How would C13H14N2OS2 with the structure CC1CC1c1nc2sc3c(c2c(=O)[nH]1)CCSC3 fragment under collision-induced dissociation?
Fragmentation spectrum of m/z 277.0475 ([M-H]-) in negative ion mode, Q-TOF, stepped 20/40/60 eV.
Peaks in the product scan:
231.0605:999 C12H11N2OS-
277.0478:710 C13H13N2OS2-
216.0366:239 C11H8N2OS-
215.0284:116 C11H7N2OS-
150.0020:84
190.0211:61 C9H6N2OS-
80.0509:39
151.0096:37
